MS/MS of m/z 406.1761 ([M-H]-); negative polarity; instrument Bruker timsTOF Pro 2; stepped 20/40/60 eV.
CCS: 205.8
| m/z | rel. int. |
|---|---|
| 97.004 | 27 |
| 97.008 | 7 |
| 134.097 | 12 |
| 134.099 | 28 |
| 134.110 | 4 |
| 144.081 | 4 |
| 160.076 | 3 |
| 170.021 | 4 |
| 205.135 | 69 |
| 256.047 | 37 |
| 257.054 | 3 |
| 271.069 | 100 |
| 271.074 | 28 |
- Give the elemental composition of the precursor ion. C21H23F3N3O2-
- What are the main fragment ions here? 256.047 C11H7F3N2O2-, 205.135 C12H17N2O-, 144.081 C10H10N-, 134.097 C9H12N-
- formula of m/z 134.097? C9H12N-
- So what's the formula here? C21H24F3N3O2
- Structure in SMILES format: Cc1cc(C)c(NC(=O)CN(C)C(=O)NCc2cccc(C(F)(F)F)c2)c(C)c1
